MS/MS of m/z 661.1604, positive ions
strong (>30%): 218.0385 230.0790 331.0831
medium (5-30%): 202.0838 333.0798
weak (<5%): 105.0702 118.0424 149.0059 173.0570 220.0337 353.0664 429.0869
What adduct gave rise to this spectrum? [2M+H]+
Formula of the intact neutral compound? C13H13F3N4OS
Compound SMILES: CN(CC(F)(F)F)C(=O)c1ccc(CSc2nnc[nH]2)cc1
Which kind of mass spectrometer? Bruker timsTOF Pro 2
Collision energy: stepped 20/40/60 eV
Collision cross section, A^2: 235.6
